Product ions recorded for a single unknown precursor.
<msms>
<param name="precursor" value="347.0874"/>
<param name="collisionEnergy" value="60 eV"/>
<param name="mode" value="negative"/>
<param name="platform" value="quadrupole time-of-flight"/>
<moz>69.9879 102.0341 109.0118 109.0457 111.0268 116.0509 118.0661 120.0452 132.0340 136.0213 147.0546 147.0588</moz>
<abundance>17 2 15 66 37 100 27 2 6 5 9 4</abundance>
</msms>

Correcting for [M-H]-, the parent compound comes out at 347.0874 + 1.0073 = 348.0947 Da.
Mass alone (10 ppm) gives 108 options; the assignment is C17H17FN2O3S, error +0.8 ppm, RDBE 10.
Diagnostic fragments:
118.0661 C8H8N-, loss of C9H8FNO3S
116.0509 C8H6N-, loss of C9H10FNO3S
109.0457 C7H6F-, loss of C10H10N2O3S
109.0118 C6H5S-, loss of C11H11FN2O3
Likely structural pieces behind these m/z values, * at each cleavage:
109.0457 *Cc1ccccc1F
We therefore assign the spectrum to O=C(O)C1CCC(=O)N(CCc2ccccc2F)C1c1cscn1, a compound of formula C17H17FN2O3S.
